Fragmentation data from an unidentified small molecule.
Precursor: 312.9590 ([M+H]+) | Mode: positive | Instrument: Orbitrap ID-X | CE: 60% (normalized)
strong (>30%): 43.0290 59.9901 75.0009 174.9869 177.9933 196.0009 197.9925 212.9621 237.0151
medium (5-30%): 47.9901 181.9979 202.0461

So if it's [M+H]+, the molecule itself is 312.9590 - 1.0073 = 311.9517 Da.
Accurate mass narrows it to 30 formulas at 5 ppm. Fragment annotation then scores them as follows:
C8H4ClF3N4S2 -0.2 ppm, 94%
C7H3ClF2N4O4S -4.6 ppm, 70%
C10H5Cl2F3N2S +4.7 ppm, 81%
With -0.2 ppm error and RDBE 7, C8H4ClF3N4S2 fits the fragments better than the alternatives.
Fragment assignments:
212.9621 C6H3ClF3NS+, loss of C2H2N3S
181.9979 C6H4ClF3N+, loss of C2HN3S2
177.9933 C6H3F3NS+, loss of C2H2ClN3S
Fragment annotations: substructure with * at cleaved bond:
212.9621 *Sc1ncc(C(F)(F)F)cc1Cl
181.9979 *c1ncc(C(F)(F)F)cc1Cl
177.9933 *Sc1ncc(C(F)(F)F)cc1*
The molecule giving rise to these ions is Nc1nnc(Sc2ncc(C(F)(F)F)cc2Cl)s1 (C8H4ClF3N4S2).
